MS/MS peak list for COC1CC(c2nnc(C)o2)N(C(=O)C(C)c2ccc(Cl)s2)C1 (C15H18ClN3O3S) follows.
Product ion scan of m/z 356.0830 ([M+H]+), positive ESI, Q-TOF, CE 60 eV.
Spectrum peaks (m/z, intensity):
intense [>30%]: 109.0114; 110.0194; 144.9881
moderate [5-30%]: 68.0507; 100.0767
faint [<5%]: 78.9409; 85.0407; 101.0159; 112.0083
